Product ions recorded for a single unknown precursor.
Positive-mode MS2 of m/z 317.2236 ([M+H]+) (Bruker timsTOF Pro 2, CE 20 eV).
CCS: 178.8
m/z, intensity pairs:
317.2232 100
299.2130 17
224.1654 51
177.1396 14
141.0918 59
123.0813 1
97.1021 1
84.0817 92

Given [M+H]+, one obtains M = 317.2236 - 1.0073 = 316.2163 Da.
Within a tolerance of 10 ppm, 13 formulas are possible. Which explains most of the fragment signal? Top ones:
C16H29FN2O3 +0.3 ppm, 94%
C12H28N8S +1.8 ppm, 92%
C19H28N2O2 +3.9 ppm, 100%
Fragments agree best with C19H28N2O2, which has 7 rings plus double bonds and a +3.9 ppm error.
Taking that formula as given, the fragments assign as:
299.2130 C19H27N2O+, loss of water (H2O)
224.1654 C13H22NO2+, loss of C6H7N
177.1396 C11H17N2+, loss of C8H12O2
141.0918 C8H13O2+, loss of C11H16N2
84.0817 C5H10N+, loss of C14H19NO2; tetrahydropyridinium (piperidine type)
The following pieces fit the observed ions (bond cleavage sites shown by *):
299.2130 *CCC(CC(*)CC)C(=O)N1CCCC(Nc2ccccc2)C1
224.1654 *C1CCCN(C(=O)C2CCOC(CC)C2)C1
177.1396 *N1CCCC(Nc2ccccc2)C1
141.0918 *C(=O)C1CCOC(CC)C1
So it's CCC1CC(C(=O)N2CCCC(Nc3ccccc3)C2)CCO1, which fits C19H28N2O2.
